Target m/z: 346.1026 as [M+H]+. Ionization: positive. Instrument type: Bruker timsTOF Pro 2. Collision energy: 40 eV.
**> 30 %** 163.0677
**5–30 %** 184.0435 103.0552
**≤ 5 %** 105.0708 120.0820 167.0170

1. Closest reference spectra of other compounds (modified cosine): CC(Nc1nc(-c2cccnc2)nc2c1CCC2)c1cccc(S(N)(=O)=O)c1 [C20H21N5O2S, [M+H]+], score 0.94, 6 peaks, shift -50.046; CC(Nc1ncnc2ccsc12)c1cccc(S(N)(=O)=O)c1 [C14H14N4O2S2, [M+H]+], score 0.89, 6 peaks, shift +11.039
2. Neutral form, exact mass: 345.0947
3. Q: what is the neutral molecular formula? C17H16FN3O2S
4. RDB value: 11
5. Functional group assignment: sulfonamide; benzene ring; pyridine; aryl fluoride
6. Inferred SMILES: CC(Nc1ccnc2cc(F)ccc12)c1cccc(S(N)(=O)=O)c1
